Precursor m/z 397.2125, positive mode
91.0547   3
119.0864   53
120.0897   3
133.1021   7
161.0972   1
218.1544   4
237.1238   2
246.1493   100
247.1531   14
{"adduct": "[M+H]+", "formula": "C23H28N2O4", "smiles": "CCN(CC(=O)Nc1ccc2c(c1)OCCO2)C(=O)CCc1ccc(C)cc1C", "instrument": "Bruker timsTOF Pro 2", "collision_energy": "20/40/60 eV combined", "ccs": "284.2"}
